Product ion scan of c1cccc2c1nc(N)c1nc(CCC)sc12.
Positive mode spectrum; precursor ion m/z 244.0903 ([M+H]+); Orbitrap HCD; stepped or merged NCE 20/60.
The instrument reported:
MAJOR, > 30 % | 244.0906 [C13H14N3S+]; 215.0515 [C11H9N3S+]; 214.0436 [C11H8N3S+]
MODERATE, 5–30 % | 144.0680
MINOR, ≤ 5 % | 158.0057; 169.0634; 199.0327 [C11H7N2S+]; 198.0247 [C11H6N2S+]
